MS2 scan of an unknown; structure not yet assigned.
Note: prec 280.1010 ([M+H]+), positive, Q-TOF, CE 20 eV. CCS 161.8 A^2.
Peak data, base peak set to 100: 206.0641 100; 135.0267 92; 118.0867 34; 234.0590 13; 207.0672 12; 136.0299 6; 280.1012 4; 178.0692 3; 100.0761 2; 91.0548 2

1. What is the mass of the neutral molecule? 279.0929
2. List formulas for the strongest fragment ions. 234.0590 C12H12NO2S+, 206.0641 C11H12NOS+, 135.0267 C8H7S+, 118.0867 C5H12NO2+
3. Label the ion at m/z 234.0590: C12H12NO2S+
4. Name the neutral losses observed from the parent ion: C2H6O (ethanol) to 234.0590; C3H6O2 (C3H6O2 (methyl acetate or propionic acid)) to 206.0641
5. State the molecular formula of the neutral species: C14H17NO3S
6. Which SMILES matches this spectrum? CCOC(=O)C(C)NC(=O)C1Cc2ccccc2S1
7. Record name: ethyl 2-[(2,3-dihydro-1-benzothiophen-2-yl)formamido]propanoate
